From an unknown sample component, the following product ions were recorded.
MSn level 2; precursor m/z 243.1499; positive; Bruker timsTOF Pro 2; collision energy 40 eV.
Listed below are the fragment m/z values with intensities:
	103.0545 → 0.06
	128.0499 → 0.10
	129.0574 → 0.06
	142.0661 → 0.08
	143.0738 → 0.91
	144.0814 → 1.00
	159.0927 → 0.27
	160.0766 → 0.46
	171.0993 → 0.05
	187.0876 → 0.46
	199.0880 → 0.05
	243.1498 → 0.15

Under [M+H]+, neutral M equals 243.1499 - 1.0073 = 242.1426 Da.
Mass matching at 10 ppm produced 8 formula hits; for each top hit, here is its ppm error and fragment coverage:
C15H18N2O +2.9 ppm, 98%
C13H23O2P -3.9 ppm, 22%
C10H18F4N2 +8.3 ppm, 28%
C8H15FN8 +9.3 ppm, 84%
Checked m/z 199.0880 again - fits C12H11N2O+ under C15H18N2O, nothing fits under C8H15FN8.
Top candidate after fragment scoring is C15H18N2O at +2.9 ppm with RDBE 8.
Major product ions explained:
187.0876 C11H11N2O+, loss of butene (C4H8)
159.0927 C10H11N2+, loss of C5H8O
144.0814 C10H10N+, loss of C5H9NO
143.0738 C10H9N+, loss of C5H10NO
142.0661 C10H8N+, loss of C5H11NO
129.0574 C9H7N+, loss of C6H12NO
128.0499 C9H6N+, loss of C6H13NO
Explained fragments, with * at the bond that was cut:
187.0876 *NC(=O)c1cc(C)nc2ccccc12
144.0814 *c1cc(C)nc2ccccc12
143.0738 *c1cc(C)nc2ccccc12
142.0661 *c1cc(C)nc2ccccc12
Solution: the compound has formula C15H18N2O and SMILES c1cccc2c(C(=O)NCC(C)C)cc(C)nc12.
